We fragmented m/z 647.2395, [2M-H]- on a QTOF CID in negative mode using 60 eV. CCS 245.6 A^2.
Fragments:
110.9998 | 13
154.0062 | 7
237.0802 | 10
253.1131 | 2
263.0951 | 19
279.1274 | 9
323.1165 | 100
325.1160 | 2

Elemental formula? C16H21ClN2O3. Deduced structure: O=C(O)CCCN1CCCN(C(=O)c2ccc(Cl)cc2)CC1.
